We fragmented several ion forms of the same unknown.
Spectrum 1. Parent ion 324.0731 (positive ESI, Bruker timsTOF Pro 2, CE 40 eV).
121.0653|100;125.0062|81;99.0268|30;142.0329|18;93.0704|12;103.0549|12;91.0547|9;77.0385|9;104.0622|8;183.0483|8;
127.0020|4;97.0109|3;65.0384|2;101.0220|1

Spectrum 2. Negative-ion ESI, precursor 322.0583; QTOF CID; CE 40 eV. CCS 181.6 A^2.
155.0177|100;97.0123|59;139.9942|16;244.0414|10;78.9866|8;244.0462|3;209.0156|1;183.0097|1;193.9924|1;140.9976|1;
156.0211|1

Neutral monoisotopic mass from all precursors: 323.0658 from 324.0731 as [M+H]+; 323.0656 from 322.0583 as [M-H]-.
Deduce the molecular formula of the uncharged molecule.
C15H17NO3S2
Annotated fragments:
from the [M+H]+ precursor, 142.0329 C6H8NOS+; 125.0062 C6H5OS+; 103.0549 C8H7+; 99.0268 C5H7S+; 91.0547 C7H7+
2D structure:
Cc1ccc(C(=O)NC(C)c2ccc(S(C)(=O)=O)cc2)s1
